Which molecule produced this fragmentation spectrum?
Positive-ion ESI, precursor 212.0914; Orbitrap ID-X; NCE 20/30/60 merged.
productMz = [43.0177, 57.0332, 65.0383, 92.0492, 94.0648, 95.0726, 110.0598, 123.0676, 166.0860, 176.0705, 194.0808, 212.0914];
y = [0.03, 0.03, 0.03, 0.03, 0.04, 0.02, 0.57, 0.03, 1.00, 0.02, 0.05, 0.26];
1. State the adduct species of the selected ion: [M+H]+
2. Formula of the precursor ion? C10H14NO4+
3. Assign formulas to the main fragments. 194.0808 C10H12NO3+; 166.0860 C9H12NO2+; 123.0676 C7H9NO+; 110.0598 C6H8NO+; 94.0648 C6H8N+; 57.0332 C3H5O+
4. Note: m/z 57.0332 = C3H5O+
5. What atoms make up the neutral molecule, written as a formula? C10H13NO4
6. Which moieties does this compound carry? carboxylic acid, alcohol, pyridine
7. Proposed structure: Cc1cccc(=O)n1CC(C)(O)C(=O)O
